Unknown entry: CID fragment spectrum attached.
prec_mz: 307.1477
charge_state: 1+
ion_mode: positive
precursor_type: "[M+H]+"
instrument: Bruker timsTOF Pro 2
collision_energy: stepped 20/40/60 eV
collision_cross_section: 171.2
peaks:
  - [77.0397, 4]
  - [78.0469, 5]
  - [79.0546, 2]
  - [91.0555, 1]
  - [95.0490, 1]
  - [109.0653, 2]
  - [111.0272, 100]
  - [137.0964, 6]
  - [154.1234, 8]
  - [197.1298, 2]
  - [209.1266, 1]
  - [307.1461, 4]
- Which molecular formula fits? C16H22N2O2S
- What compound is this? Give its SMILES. Cc1ccc(CNC(=O)NC2C3CCOC3C23CCC3)s1
